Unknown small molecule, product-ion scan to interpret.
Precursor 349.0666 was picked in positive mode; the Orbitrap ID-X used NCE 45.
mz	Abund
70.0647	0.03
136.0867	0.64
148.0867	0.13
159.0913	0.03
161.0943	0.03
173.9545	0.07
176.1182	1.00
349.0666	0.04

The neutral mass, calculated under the [M+H]+ assumption, is 349.0666 - 1.0073 = 348.0593 Da.
Allowing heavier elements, C15H17BrN4O fits at +2.2 ppm (RDBE 9).
My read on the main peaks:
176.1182 C10H14N3+, loss of C5H4BrNO
173.9545 C5H5BrNO+, loss of C10H13N3
161.0943 C9H11N3+, loss of C6H7BrNO
159.0913 C10H11N2+, loss of C5H7BrN2O
148.0867 C8H10N3+, loss of C7H8BrNO
136.0867 C7H10N3+, loss of C8H8BrNO
70.0647 C4H8N+, loss of C11H10BrN3O; pyrrolinium (proline/pyrrolidine immonium)
All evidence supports C15H17BrN4O with the connectivity CCc1cnc(N2CCC(Oc3ccncc3Br)C2)nc1.
